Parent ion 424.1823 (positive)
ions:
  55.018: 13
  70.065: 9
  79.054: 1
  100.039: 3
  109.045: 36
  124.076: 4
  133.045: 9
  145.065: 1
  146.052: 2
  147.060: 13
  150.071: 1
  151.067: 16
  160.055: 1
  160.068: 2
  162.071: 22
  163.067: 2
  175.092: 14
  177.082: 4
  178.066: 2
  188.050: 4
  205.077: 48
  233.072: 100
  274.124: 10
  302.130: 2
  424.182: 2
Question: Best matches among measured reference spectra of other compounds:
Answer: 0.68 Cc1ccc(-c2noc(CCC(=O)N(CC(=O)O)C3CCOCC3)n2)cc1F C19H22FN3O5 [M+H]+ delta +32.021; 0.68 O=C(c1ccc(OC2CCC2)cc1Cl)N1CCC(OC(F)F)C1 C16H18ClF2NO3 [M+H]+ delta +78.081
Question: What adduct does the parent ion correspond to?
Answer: [M+H-H2O]+
Question: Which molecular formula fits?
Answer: C24H25F2N3O3
Question: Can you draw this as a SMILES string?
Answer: Cc1cc(-c2noc(CCC(=O)N3CCCC3CC(O)c3ccc(F)cc3)n2)ccc1F
Question: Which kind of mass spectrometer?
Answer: Orbitrap ID-X
Question: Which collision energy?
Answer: stepped or merged NCE 15/20/30/60
